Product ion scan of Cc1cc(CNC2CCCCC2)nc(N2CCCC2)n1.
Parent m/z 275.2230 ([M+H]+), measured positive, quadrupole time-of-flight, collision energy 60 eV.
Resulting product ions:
peaks = [(66.0339,8),(70.0654,57,"C4H8N+"),(78.0341,24,"C5H4N+"),(80.0497,38),(82.0650,16,"C5H8N+"),(93.0450,19,"C5H5N2+"),(94.0655,9),(95.0604,25,"C5H7N2+"),(97.0762,30),(107.0606,49,"C6H7N2+"),(110.0715,17),(122.0715,100,"C6H8N3+"),(147.0787,13,"C8H9N3+"),(148.0870,36,"C8H10N3+"),(152.1183,13),(160.0876,19,"C9H10N3+"),(161.0948,23,"C9H11N3+"),(162.1025,39,"C9H12N3+"),(164.1185,58,"C9H14N3+"),(176.1183,36,"C10H14N3+")]
